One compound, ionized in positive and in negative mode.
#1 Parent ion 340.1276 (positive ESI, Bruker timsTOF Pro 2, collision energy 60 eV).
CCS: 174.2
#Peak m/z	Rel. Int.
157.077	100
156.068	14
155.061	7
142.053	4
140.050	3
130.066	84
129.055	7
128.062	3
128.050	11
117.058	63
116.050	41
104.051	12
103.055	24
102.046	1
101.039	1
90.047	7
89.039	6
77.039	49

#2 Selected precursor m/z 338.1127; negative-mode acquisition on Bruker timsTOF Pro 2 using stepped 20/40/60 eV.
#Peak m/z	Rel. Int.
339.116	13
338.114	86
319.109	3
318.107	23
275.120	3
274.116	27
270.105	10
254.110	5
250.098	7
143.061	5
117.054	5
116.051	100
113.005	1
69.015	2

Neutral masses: 339.1203 from 340.1276 as [M+H]+; 339.1200 from 338.1127 as [M-H]-.
Q: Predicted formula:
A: C16H16F3N3O2
Q: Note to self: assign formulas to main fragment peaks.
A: from the [M-H]- precursor, 318.107 C16H14F2N3O2-; 274.116 C15H14F2N3-; 270.105 C15H13FN3O-; 254.110 C15H13FN3-; 250.098 C15H12N3O-
Q: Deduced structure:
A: O=C(O)C1CN(Cc2ccn(-c3ccccc3)n2)CC1C(F)(F)F
